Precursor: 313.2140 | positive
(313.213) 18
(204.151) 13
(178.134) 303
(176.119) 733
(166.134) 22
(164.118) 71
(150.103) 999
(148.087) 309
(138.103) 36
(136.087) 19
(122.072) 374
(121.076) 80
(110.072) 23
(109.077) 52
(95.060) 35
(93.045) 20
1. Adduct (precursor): [M+H]+
2. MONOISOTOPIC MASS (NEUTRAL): 312.2062
3. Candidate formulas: C17H24N6 (+1.5 ppm), C16H28N2O4 (+5.8 ppm), C14H30F2N2OS (+6.5 ppm); 16 CHNOPSFCl formulas within 10 ppm
4. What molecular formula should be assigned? C17H24N6
5. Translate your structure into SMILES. CCc1nc(C)cc(N2CCCN(c3ccc(C)nn3)CC2)n1
6. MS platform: Bruker timsTOF Pro 2
7. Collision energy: 40 eV
8. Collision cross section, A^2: 168.3
